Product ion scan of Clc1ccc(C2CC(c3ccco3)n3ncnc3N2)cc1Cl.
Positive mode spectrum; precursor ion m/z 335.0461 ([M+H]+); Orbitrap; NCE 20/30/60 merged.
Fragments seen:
81.0334 34
85.0508 52
95.0352 170
113.0458 228
152.0623 84
153.0700 132
171.9719 104
181.0650 441
182.9765 77
184.9796 72
188.0390 170
216.0338 207
223.0077 46
241.0040 718
251.0022 999
335.0458 425
